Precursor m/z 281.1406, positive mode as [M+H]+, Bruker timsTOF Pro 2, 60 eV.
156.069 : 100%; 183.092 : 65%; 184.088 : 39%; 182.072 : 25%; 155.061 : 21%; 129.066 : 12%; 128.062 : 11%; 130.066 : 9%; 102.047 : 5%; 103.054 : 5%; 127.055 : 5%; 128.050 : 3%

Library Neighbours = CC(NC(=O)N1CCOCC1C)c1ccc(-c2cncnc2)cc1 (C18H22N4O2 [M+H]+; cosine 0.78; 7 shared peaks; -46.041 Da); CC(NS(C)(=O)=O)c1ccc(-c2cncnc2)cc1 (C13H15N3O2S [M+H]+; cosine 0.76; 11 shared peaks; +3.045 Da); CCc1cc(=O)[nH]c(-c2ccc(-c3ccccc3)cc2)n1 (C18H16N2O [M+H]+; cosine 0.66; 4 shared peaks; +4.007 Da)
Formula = C16H16N4O
Groups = urea, benzene ring, pyrimidine, alkyne
Smiles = C#CCNC(=O)NC(C)c1ccc(-c2cncnc2)cc1
